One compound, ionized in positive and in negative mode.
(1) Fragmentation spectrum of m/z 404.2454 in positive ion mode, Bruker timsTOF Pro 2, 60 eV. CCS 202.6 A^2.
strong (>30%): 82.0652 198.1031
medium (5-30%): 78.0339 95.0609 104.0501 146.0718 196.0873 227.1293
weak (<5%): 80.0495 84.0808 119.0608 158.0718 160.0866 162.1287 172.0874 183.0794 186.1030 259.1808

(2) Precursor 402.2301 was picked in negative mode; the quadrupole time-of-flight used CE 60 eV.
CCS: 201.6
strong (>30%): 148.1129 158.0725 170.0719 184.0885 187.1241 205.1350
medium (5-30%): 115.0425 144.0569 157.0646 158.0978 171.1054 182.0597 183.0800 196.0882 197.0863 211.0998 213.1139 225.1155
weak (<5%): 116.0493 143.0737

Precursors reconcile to 403.2381 from 404.2454 as [M+H]+, 403.2374 from 402.2301 as [M-H]-.
- Formula: C24H29N5O
- Propose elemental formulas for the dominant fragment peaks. from the [M-H]- precursor, 187.1241 C12H15N2-, 184.0885 C11H10N3-, 170.0719 C10H8N3-, 158.0725 C9H8N3-, 148.1129 C10H14N-
- Title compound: N-(2,6-diethylphenyl)-2-[2-(3-phenyl-1H-1,2,4-triazol-5-yl)pyrrolidin-1-yl]acetamide
- Please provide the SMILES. CCc1cccc(CC)c1NC(=O)CN1CCCC1c1nc(-c2ccccc2)n[nH]1
